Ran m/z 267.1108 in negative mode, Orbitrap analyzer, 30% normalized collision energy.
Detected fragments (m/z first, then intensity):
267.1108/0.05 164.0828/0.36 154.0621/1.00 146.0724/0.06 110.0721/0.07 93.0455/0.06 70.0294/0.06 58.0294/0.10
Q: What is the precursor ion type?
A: [M-H]-
Q: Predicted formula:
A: C11H16N4O4
Q: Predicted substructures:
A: carboxylic acid; amide; imidazole
Q: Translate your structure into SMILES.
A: CC(=O)NCCC(=O)NC(Cc1cnc[nH]1)C(=O)O
Q: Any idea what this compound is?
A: Acetylcarnosine
